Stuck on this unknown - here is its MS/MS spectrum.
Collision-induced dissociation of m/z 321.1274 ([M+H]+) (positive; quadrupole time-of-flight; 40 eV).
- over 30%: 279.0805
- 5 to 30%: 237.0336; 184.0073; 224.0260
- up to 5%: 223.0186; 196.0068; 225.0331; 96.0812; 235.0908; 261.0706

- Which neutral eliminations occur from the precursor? C3H6 (propene) to 279.0805
- Chemical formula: C16H20N2O3S
- Structural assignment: Cc1c(C(=O)OC(C)C)sc2nc3n(c(=O)c12)CCCCC3
